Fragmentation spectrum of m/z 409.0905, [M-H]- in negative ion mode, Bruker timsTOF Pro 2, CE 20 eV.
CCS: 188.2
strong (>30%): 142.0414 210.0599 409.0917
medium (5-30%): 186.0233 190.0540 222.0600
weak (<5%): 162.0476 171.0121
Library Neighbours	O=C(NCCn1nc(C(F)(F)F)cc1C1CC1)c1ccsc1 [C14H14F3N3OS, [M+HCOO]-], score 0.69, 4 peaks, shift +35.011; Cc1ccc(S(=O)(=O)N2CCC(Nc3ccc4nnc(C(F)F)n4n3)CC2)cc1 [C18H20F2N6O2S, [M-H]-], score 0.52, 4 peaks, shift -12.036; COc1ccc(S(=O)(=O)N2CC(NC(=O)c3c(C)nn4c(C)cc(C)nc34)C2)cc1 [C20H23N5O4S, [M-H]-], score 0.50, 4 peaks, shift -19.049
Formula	C16H16F2N6O3S
Smiles	COc1ccc(S(=O)(=O)N2CC(Nc3ccc4nnc(C(F)F)n4n3)C2)cc1
